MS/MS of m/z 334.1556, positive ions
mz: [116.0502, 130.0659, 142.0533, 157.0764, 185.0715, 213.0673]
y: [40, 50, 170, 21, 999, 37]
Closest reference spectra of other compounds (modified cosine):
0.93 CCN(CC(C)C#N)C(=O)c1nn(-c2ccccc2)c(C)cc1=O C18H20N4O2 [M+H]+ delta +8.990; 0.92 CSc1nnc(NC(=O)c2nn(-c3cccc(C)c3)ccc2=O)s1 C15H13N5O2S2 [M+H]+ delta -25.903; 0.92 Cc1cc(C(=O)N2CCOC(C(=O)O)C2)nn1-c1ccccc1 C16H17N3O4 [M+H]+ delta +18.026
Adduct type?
[M+H]+
Theoretical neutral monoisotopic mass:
333.1477
Which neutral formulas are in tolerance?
C20H19N3O2 (+1.8 ppm), C17H23ClF3N (+3.6 ppm), C14H21F2N3O4 (-5.1 ppm), C12H24ClN7S (-5.8 ppm), C12H26ClF2N3OS (+9.0 ppm); 47 CHNOPSFCl formulas within 10 ppm
From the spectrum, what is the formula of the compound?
C20H19N3O2
Structural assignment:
Cc1ccc(N(C)C(=O)c2nn(-c3ccccc3)c(C)cc2=O)cc1
MS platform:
Bruker timsTOF Pro 2
CE:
40 eV
CCS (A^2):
171.1
